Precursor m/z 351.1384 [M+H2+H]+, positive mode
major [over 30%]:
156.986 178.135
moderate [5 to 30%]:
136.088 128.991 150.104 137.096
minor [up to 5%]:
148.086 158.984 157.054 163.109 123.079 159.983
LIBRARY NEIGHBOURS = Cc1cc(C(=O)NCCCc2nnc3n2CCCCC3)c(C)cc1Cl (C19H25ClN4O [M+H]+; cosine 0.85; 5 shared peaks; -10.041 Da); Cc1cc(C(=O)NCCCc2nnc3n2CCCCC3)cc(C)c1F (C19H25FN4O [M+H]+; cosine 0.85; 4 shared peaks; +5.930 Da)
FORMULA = C17H18ClFN4O
PRECURSOR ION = C17H21ClFN4O+
FRAGMENTS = 156.986 C7H3ClFO+; 148.086 C8H10N3+; 128.991 C6H3ClF+
SMILES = C1C(c2n[nH]c(C3CC3)n2)CCCN1C(=O)c1ccc(F)c(Cl)c1
INSTRUMENT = Bruker timsTOF Pro 2
COLLISION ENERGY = 40 eV
CCS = 182.8
